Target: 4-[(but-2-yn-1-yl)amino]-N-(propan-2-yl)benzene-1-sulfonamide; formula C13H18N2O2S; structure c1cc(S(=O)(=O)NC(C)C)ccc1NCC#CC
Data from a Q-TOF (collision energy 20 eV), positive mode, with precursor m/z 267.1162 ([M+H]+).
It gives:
199.055 , 9 (C8H11N2O2S+); 156.010 , 38 (C6H6NO2S+); 145.089 , 100 (C10H11N+); 144.081 , 30 (C10H10N+); 130.067 , 12; 93.056 , 9 (C6H7N+); 73.066 , 8.
Collision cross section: 171.5
